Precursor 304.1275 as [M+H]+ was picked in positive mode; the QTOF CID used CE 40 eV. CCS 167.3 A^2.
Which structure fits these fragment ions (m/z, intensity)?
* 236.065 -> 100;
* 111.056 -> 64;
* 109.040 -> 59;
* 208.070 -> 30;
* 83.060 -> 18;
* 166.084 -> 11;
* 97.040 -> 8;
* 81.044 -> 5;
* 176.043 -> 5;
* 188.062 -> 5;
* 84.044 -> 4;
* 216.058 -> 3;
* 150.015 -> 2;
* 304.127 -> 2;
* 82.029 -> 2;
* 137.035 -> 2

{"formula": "C13H16F3N3O2", "smiles": "COc1cncc(C(=O)N(CC(F)(F)F)C2CCCC2)n1"}
